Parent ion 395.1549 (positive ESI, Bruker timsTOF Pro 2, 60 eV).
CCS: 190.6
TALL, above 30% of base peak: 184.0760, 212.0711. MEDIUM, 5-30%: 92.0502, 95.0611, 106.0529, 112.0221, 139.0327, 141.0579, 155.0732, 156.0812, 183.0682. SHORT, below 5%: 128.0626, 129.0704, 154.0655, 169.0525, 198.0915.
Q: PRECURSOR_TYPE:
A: [M+H]+
Q: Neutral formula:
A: C21H22N4O2S
Q: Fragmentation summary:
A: 212.0711 C13H10NO2+; 184.0760 C12H10NO+; 156.0812 C11H10N+; 106.0529 C6H6N2+; 92.0502 C6H6N+
Q: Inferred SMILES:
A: Cc1ccc(Oc2ccc(C(=O)N3CCSCC3c3cnn(C)c3)cc2)nc1
Q: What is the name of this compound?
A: 3-(1-methyl-1H-pyrazol-4-yl)-4-{4-[(5-methylpyridin-2-yl)oxy]benzoyl}thiomorpholine
